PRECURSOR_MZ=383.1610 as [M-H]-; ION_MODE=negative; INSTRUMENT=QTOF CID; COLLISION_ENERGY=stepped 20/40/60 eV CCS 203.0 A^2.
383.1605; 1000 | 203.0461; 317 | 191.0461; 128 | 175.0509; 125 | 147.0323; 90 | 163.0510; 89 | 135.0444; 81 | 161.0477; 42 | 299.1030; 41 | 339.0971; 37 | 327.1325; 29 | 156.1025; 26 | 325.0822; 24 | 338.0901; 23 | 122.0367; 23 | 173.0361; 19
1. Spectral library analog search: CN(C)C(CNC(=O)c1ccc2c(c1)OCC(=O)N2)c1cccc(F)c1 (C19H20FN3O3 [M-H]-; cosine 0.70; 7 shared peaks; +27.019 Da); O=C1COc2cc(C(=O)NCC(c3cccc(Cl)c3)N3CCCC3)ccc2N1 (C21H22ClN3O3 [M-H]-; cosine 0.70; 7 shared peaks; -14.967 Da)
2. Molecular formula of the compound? C21H24N2O5
3. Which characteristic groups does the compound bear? amide, lactam, benzene ring
4. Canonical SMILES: CCOc1ccc(CCNC(=O)c2ccc3c(c2)OCC(=O)N3)cc1OCC
